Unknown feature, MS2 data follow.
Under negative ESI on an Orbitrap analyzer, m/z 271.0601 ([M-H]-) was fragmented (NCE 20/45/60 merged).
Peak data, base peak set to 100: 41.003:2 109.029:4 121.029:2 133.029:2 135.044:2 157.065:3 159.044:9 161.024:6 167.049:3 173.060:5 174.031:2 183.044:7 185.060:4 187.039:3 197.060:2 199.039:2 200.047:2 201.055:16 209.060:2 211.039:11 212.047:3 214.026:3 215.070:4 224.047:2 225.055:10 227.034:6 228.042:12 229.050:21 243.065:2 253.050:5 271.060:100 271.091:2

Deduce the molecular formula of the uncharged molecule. C15H12O5. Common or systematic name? Protosappanin A. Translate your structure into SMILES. O=C1COc2cc(O)ccc2-c2cc(O)c(O)cc2C1.
